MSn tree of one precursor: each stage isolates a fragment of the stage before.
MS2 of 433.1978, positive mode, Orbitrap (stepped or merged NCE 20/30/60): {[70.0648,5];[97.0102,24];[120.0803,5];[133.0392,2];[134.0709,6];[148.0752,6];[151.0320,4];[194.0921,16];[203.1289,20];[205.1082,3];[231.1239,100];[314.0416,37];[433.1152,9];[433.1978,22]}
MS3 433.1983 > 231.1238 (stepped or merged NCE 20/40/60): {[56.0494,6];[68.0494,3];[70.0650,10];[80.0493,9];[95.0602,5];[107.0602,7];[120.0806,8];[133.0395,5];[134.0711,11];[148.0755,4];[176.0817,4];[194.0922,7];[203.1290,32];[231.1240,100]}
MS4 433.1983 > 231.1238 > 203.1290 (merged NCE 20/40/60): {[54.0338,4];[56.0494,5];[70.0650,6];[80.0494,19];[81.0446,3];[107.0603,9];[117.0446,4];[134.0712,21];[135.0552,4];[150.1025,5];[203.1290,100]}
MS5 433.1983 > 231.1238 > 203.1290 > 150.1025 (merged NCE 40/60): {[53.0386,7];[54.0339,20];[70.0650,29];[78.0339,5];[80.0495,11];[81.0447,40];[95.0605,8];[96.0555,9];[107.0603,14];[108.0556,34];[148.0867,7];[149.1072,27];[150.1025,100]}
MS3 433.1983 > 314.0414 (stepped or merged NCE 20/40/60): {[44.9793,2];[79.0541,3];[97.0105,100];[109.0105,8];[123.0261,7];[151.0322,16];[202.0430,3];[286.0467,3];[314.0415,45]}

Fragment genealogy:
C23H25N6O3+ -(C11H10N2O2)-> C12H15N4O+ -(CO)-> C11H15N4+ -(C3H3N)-> C8H12N3+
1. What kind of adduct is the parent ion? [M+H]+
2. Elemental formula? C23H24N6O3
3. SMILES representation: COc1ccccc1-c1ccc(=O)n(C2CN(C(=O)c3ccc(N4CCCC4)nn3)C2)n1
